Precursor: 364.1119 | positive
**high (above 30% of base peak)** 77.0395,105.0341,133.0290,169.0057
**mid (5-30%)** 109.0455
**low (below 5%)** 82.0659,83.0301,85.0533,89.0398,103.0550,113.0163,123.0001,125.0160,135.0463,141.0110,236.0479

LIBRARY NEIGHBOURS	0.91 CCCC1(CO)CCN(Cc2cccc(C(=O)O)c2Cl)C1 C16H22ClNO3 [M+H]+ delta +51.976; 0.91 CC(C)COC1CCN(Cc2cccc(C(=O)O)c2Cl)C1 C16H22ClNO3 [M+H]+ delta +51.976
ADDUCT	[M+H]+
NEUTRAL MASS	363.1037
FORMULA	C19H19ClFNO3
FRAGMENTS	109.0455 C7H6F+
SMILES	O=C(O)c1cccc(CN2CCC(O)(Cc3ccc(F)cc3)C2)c1Cl
INSTRUMENT	Bruker timsTOF Pro 2
COLLISION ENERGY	60 eV
CCS	183.0
